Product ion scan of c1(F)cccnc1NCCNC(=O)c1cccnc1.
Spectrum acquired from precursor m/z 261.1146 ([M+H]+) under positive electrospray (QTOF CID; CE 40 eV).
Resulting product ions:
78.0346 44
96.0253 3 C5H3FN+
106.0295 100 C6H4NO+
112.0565 4
113.0518 7 C5H6FN2+
139.0674 29 C7H8FN2+
149.0718 49 C8H9N2O+
243.1046 3 C13H12FN4+
